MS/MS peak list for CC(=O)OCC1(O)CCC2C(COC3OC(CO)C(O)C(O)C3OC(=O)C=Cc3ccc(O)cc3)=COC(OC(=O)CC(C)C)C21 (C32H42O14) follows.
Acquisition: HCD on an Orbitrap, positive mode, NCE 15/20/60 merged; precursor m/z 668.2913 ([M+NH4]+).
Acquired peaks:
strong (>30%): 147.0440 [C9H7O2+] 351.1073 [C17H19O8+]
medium (5-30%): 79.0539 [C6H7+] 91.0539 [C7H7+] 107.0852 [C8H11+] 119.0489 [C8H7O+] 163.0754 [C10H11O2+] 181.0862 [C10H13O3+]
